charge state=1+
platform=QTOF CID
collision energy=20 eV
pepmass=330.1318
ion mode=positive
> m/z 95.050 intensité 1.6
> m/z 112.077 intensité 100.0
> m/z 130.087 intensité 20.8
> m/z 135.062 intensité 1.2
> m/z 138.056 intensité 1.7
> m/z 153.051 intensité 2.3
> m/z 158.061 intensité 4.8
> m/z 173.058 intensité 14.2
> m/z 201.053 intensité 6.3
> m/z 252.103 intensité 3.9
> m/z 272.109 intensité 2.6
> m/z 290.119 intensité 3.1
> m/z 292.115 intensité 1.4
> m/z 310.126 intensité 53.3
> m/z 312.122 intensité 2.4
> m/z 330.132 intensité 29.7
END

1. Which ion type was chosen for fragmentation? [M+H]+
2. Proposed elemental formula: C16H18F3NO3
3. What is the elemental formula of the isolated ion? C16H19F3NO3+
4. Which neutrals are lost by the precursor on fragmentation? FH (hydrogen fluoride) to 310.126
5. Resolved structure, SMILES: O=C(CCc1ccccc1C(F)(F)F)NC1CCC(C(=O)O)C1
